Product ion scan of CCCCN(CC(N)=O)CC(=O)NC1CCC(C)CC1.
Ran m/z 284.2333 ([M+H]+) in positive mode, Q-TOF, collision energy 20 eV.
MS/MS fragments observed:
m/z 239.212 (999)  m/z 143.118 (357)  m/z 284.234 (209)
m/z 126.128 (53)  m/z 197.166 (38)  m/z 101.071 (31)
m/z 86.096 (29)
CCS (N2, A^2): 178.9
